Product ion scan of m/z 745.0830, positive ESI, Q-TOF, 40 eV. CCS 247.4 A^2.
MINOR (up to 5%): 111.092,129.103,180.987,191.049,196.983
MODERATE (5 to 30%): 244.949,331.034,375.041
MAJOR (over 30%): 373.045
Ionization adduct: [2M+H]+
What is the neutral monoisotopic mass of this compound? 372.0369
Which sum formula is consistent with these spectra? C15H17ClN2O3S2
Putative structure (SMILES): CC(=O)N1CCC(NS(=O)(=O)c2c(C)sc3ccc(Cl)cc23)C1
